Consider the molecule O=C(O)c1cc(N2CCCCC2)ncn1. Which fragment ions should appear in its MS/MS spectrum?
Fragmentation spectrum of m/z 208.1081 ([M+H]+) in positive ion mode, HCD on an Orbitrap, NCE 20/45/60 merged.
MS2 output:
| m/z | intensidad | asignación |
| :-: | :-: | :-: |
| 55.054 | 9 | C4H7+ |
| 67.029 | 4 |  |
| 67.054 | 2 | C5H7+ |
| 69.070 | 10 | C5H9+ |
| 79.029 | 5 | C4H3N2+ |
| 80.049 | 4 |  |
| 81.045 | 4 | C4H5N2+ |
| 91.054 | 3 |  |
| 94.065 | 3 |  |
| 107.060 | 4 |  |
| 108.081 | 6 |  |
| 118.065 | 6 |  |
| 135.092 | 100 |  |
| 208.108 | 92 | C10H14N3O2+ |
